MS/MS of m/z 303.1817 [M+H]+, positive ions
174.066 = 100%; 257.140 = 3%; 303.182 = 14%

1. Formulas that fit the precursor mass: C8H24ClFN8O (-0.5 ppm), C16H22N4O2 (+0.5 ppm), C11H22F4N4O (+4.8 ppm), C15H27ClN2O2 (-5.6 ppm), C10H24F2N4O4 (-7.1 ppm); 17 CHNOPSFCl formulas within 10 ppm
2. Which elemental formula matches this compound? C16H22N4O2
3. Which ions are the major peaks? 174.066 C9H8N3O+
4. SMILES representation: CCOC1CCN(C(=O)c2cnc3c(c2)c(C)nn3C)CC1
5. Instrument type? Bruker timsTOF Pro 2
6. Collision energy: 20 eV
7. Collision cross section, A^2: 177.3
